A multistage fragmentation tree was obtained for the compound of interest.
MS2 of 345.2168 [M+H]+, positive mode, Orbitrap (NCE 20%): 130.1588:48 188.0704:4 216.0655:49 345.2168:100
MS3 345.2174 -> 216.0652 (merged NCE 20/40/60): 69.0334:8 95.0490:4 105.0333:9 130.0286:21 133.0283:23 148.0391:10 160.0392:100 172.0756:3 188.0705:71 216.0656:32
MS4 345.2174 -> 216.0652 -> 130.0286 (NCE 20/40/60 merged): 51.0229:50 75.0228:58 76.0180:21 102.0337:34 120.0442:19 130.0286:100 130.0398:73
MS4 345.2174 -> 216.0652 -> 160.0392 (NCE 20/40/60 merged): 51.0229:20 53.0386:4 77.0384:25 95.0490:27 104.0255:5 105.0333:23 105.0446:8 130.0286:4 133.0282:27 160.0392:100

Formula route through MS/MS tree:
C20H29N2O3+ -(C8H19N)-> C12H10NO3+ -(C4H6O2)-> C8H4NO+
C20H29N2O3+ -(C8H19N)-> C12H10NO3+ -(C3H4O)-> C9H6NO2+
1. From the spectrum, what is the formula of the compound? C20H28N2O3
2. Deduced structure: CC(C)CN(CC(C)C)C(=O)CCCN1C(=O)c2ccccc2C1=O
